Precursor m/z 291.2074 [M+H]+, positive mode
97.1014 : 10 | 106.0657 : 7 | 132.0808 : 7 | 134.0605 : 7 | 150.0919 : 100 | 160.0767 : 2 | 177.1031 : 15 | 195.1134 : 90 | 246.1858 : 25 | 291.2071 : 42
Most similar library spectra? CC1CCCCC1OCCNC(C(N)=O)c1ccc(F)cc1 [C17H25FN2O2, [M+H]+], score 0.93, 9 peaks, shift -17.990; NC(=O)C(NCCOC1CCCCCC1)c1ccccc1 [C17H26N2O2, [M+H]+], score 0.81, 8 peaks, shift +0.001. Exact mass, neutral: 290.1994. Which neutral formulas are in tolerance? C10H26N8S (0.0 ppm), C17H26N2O2 (+2.4 ppm), C16H31ClO2 (-3.9 ppm), C12H27ClN6 (+5.3 ppm); 8 CHNOPSFCl formulas within 10 ppm. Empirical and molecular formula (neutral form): C17H26N2O2. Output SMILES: CC1CCCCC1OCCNC(C(N)=O)c1ccccc1. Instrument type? Bruker timsTOF Pro 2. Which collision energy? 20 eV. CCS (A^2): 173.7.
